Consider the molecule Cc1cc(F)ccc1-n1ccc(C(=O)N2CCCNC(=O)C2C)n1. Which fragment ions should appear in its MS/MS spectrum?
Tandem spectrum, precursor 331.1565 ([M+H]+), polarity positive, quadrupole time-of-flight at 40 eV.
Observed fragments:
1) 74.060: 5
2) 84.081: 38
3) 102.055: 9
4) 126.092: 2
5) 130.087: 19
6) 160.045: 3
7) 189.082: 4
8) 201.070: 3
9) 202.078: 15
10) 203.062: 100
11) 204.094: 2
12) 216.094: 6
13) 232.089: 3
14) 259.136: 3
15) 260.120: 21
16) 331.156: 13
Collision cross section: 178.9
